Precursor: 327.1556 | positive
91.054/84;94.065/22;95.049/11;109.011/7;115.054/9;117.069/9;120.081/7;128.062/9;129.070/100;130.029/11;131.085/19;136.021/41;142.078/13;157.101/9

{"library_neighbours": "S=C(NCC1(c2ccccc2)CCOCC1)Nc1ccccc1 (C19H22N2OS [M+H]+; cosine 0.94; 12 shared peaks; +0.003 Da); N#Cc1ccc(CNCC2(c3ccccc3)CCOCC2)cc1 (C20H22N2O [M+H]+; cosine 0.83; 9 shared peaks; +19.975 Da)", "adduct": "[M+H]+", "formula": "C16H18N6O2", "rdbe": "11", "groups": "methoxy; piperidine; imidazole; pyrimidine", "smiles": "n1cc(OC)cnc1OC1CCN(c2ccc3nccn3n2)CC1", "name": "2-[(1-{imidazo[1,2-b]pyridazin-6-yl}piperidin-4-yl)oxy]-5-methoxypyrimidine", "instrument": "Orbitrap ID-X", "collision_energy": "NCE 60"}
